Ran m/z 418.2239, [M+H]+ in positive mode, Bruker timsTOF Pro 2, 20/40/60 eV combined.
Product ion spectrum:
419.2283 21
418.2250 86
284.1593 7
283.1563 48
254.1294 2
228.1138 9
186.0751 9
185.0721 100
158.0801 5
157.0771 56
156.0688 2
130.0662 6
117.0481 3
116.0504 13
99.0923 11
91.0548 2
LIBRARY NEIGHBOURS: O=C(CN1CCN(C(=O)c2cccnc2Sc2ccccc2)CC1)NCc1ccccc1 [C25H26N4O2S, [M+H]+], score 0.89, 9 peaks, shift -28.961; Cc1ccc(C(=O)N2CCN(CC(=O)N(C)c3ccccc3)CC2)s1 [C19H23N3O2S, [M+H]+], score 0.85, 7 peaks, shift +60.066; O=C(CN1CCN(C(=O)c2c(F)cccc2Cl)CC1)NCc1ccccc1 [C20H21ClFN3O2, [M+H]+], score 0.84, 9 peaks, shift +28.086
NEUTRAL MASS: 417.2165
CANDIDATE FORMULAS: C24H27N5O2 (+0.4 ppm), C18H32ClF4N3O (-0.9 ppm), C16H37ClN3O5P (+1.6 ppm), C19H27N7O4 (+10.0 ppm); 84 CHNOPSFCl formulas within 10 ppm
FORMULA: C24H27N5O2
FRAGMENTS: 283.1563 C16H19N4O+, 228.1138 C13H14N3O+, 185.0721 C11H9N2O+, 157.0771 C10H9N2+, 130.0662 C9H8N+, 116.0504 C8H6N+, 99.0923 C5H11N2+
SMILES: Cc1ccn(-c2cccc(C(=O)N3CCN(CC(=O)NCc4ccccc4)CC3)c2)n1
